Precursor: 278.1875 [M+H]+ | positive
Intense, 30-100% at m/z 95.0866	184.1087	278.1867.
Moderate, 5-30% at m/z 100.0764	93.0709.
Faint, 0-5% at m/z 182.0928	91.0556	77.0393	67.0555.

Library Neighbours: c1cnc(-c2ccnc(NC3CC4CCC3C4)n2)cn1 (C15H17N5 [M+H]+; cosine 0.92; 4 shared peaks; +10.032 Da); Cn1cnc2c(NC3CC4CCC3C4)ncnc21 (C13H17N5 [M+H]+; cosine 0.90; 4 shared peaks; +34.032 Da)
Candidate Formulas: C12H24FN3O3 (+0.2 ppm), C14H28ClNO2 (-2.3 ppm), C15H23N3O2 (+4.3 ppm), C10H24ClN7 (+7.4 ppm), C10H21F2N7 (-8.8 ppm); 9 CHNOPSFCl formulas within 10 ppm
Formula: C15H23N3O2
Diagnostic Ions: 100.0764 = methylene-morpholinium
Rdbe: 6
Smiles: Cc1noc(C2CN(CC3=CCCCC3)CC(C)O2)n1
Instrument: Bruker timsTOF Pro 2
Collision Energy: 20/40/60 eV combined
